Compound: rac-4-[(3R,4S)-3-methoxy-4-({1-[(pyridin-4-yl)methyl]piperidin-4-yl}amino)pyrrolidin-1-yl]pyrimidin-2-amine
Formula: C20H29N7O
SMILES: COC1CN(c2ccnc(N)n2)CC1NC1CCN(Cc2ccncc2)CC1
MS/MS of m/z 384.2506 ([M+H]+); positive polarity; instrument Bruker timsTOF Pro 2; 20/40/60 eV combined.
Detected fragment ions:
[92.050 <12> C6H6N+, 106.066 <2> C7H8N+, 121.077 <5> C7H9N2+, 123.067 <2> C5H7N4+, 147.098 <7>, 161.083 <3> C8H9N4+, 175.124 <69> C11H15N2+, 384.252 <100> C20H30N7O+]
Collision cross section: 188.9
